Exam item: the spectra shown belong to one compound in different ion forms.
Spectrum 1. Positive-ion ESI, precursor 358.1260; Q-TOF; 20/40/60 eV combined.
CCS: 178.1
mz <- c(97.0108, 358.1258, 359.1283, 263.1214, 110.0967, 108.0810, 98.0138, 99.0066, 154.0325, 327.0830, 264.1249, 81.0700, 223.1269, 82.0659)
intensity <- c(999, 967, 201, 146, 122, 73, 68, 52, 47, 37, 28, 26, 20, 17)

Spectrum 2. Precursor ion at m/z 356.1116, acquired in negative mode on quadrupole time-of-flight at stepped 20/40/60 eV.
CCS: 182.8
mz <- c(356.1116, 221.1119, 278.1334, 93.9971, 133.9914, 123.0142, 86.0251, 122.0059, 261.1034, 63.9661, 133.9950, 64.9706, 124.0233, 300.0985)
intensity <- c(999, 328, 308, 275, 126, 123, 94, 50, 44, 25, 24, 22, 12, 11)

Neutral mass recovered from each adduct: 357.1187 from 358.1260 as [M+H]+; 357.1189 from 356.1116 as [M-H]-.
Empirical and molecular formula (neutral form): C15H23N3O3S2. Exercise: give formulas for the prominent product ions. from the [M+H]+ precursor, 263.1214 C14H19N2OS+; 154.0325 C7H8NOS+; 110.0967 C7H12N+; 108.0810 C7H10N+; 97.0108 C5H5S+. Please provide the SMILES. CNS(=O)(=O)CC(=O)N(Cc1ccsc1)C1CC12CCNCC2.
